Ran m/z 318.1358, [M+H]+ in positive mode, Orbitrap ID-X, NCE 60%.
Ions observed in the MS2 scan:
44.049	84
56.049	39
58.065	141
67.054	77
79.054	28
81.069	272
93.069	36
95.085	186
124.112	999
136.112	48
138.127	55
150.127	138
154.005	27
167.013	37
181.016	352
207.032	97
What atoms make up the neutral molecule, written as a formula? C17H20ClN3O. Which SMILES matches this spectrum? n1c(N2CC(N3CC4CCCC4C3)C2)oc2ccc(Cl)cc12.
